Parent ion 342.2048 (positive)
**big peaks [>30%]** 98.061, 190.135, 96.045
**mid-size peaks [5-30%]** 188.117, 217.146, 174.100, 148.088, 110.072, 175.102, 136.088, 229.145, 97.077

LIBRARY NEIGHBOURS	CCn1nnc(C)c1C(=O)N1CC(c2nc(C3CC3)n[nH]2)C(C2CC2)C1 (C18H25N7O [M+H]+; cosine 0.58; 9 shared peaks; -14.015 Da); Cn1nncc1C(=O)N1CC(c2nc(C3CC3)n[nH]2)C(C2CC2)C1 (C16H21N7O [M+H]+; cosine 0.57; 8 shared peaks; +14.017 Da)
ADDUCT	[M+H]+
CANDIDATE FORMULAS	C17H23N7O (+3.3 ppm), C12H29FN5O3P (-4.9 ppm), C12H23F4N7 (+7.1 ppm); 31 CHNOPSFCl formulas within 10 ppm
FORMULA	C17H23N7O
FRAGMENTS	217.146 C12H17N4+, 190.135 C11H16N3+, 148.088 C8H10N3+
SMILES	Cc1c(C(=O)N2CC(c3nc(C4CC4)n[nH]3)C(C3CC3)C2)nnn1C
INSTRUMENT	Bruker timsTOF Pro 2
COLLISION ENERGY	40 eV
CCS	183.7
